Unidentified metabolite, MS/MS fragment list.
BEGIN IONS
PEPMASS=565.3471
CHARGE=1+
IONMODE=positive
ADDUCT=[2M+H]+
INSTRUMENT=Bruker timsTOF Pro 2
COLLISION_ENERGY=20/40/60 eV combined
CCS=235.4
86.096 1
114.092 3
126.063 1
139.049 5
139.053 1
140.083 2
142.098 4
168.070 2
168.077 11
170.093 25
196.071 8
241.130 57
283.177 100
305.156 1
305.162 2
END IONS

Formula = C13H22N4O3
Groups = lactam, urea, piperazine
Smiles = CC(C)N(CC)C(=O)N1CCN2C(=O)C(=O)NCC2C1
